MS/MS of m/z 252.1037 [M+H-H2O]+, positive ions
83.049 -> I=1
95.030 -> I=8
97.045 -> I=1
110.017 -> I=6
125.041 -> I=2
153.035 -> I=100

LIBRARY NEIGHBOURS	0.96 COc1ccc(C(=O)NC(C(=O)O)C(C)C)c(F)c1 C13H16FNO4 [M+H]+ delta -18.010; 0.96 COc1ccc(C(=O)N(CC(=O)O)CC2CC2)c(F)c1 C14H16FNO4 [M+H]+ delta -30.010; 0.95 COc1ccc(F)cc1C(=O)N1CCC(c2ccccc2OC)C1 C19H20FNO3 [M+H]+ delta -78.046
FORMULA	C13H16FNO4
FRAGMENTS	153.035 C8H6FO2+; 110.017 C6H3FO+; 95.030 C6H4F+
SMILES	c1(C(=O)NC(C)C(C)C(=O)O)ccc(OC)cc1F
NAME	3-[(2-fluoro-4-methoxyphenyl)formamido]-2-methylbutanoic acid
INSTRUMENT	Bruker timsTOF Pro 2
COLLISION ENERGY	40 eV
CCS	150.6
